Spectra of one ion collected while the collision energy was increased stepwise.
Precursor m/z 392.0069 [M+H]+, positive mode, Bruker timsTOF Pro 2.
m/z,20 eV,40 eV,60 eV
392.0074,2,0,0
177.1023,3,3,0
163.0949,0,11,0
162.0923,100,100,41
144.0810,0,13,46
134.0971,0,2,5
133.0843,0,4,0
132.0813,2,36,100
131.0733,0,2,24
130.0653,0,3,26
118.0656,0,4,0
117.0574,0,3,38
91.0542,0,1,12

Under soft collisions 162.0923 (C10H12NO+) leads; under hard collisions 132.0813 (C9H10N+) leads.
Q: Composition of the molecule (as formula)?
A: C16H14BrN3O2S
Q: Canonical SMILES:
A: OCC1CN(Cc2nc(-c3cc(Br)cs3)no2)c2ccccc21
Q: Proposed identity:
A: (1-{[3-(4-bromothiophen-2-yl)-1,2,4-oxadiazol-5-yl]methyl}-2,3-dihydro-1H-indol-3-yl)methanol
